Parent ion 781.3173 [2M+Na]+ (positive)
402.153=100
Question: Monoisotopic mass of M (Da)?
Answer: 379.1644
Question: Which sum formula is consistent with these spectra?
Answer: C20H21N5O3
Question: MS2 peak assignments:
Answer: 402.153 C20H21N5NaO3+
Question: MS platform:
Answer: Bruker timsTOF Pro 2
Question: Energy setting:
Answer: 20 eV
Question: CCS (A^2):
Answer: 269.8
